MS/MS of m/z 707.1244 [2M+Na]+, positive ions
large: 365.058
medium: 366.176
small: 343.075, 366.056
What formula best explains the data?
C14H15FN2O5S
Instrument:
Bruker timsTOF Pro 2
Energy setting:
20 eV
CCS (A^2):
249.1
